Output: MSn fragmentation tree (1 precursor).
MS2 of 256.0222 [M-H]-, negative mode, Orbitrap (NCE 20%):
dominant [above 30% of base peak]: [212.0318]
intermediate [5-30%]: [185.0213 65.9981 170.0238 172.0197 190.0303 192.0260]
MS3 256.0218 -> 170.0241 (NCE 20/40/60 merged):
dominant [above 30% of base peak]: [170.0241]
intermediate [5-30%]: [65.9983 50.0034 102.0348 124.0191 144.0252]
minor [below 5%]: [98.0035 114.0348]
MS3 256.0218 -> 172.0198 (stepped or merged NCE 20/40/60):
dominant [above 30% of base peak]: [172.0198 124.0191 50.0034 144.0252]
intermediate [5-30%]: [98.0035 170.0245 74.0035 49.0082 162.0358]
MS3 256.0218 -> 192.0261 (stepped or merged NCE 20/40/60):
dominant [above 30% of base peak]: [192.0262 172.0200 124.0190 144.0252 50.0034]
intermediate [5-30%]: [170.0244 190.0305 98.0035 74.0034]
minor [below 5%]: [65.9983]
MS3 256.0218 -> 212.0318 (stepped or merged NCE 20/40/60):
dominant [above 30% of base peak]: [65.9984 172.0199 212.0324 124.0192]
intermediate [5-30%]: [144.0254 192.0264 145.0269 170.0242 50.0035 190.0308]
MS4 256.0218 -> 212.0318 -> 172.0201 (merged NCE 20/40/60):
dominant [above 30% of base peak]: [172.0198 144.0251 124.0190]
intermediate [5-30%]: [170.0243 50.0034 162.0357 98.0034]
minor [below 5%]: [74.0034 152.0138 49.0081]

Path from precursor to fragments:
C11H5F3NO3- -(CHF3O)-> C10H4NO2-
C11H5F3NO3- -(CH2F2O2)-> C10H3FNO-
C11H5F3NO3- -(CHFO2)-> C10H4F2NO-
C11H5F3NO3- -(CO2)-> C10H5F3NO- -(F2H2)-> C10H3FNO-
Formula: C11H6F3NO3
Name: 5-[2-(trifluoromethyl)phenyl]-1,2-oxazole-4-carboxylic acid
Smiles: O=C(O)c1cnoc1-c1ccccc1C(F)(F)F
